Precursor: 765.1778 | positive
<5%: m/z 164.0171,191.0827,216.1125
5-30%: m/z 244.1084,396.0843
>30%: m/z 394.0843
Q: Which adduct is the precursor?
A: [2M+Na]+
Q: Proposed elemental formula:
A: C18H17N3O4S
Q: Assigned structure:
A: O=C(OCc1coc(-c2cccs2)n1)c1ccc(N2CCOCC2)nc1
Q: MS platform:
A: Bruker timsTOF Pro 2
Q: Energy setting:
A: 60 eV
Q: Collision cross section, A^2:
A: 273.4
